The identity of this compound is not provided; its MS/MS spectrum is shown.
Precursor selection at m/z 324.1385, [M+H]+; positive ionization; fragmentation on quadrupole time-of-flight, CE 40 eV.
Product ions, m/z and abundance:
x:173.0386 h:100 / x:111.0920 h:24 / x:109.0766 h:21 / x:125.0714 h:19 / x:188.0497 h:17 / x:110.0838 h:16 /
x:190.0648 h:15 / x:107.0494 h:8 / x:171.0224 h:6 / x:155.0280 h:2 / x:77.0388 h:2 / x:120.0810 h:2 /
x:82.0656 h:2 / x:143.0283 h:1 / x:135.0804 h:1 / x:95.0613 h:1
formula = C15H21N3O3S
smiles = Cc1nn(C)c(C)c1S(=O)(=O)NC(C)COc1ccccc1
name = 1,3,5-trimethyl-N-(1-phenoxypropan-2-yl)-1H-pyrazole-4-sulfonamide
